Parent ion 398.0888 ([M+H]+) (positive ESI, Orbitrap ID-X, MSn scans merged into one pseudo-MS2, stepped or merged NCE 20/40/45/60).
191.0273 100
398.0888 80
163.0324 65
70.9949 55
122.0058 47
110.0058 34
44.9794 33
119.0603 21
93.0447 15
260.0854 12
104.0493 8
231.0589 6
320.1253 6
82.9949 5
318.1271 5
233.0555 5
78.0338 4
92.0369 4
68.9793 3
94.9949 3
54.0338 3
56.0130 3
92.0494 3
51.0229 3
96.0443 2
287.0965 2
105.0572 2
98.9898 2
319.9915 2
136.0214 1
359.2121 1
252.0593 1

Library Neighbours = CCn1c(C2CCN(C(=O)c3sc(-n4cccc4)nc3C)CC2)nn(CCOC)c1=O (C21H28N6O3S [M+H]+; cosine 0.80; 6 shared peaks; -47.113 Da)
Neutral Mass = 397.0820
Formula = C16H14F3N5O2S
Smiles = Cc1nc(-n2cccc2)sc1C(=O)N1CCC(c2noc(C(F)(F)F)n2)C1
